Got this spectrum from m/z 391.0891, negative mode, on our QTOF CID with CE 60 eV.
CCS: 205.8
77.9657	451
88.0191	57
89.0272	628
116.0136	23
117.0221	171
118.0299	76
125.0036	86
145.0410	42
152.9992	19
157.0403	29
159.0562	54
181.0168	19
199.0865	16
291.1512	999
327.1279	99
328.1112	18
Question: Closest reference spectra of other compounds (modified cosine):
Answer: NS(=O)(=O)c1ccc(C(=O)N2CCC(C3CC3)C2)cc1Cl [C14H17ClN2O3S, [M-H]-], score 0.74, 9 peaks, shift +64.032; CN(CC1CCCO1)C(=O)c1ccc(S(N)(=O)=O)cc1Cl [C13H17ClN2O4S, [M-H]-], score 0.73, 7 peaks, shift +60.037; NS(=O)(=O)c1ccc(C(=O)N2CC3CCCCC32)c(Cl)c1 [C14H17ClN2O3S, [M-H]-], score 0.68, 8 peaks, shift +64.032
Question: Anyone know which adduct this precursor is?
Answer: [M-H]-
Question: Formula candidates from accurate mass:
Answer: C19H21ClN2O3S (+0.6 ppm), C13H24F3N2O2PS2 (-1.3 ppm), C9H22ClFN8O2S2 (-4.1 ppm), C10H18F2N4O10 (-6.9 ppm); 187 CHNOPSFCl formulas within 10 ppm
Question: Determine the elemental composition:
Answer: C19H21ClN2O3S
Question: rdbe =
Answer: 10
Question: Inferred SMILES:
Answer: Cc1ccccc1C1CCN(C(=O)c2ccc(S(N)(=O)=O)c(Cl)c2)CC1
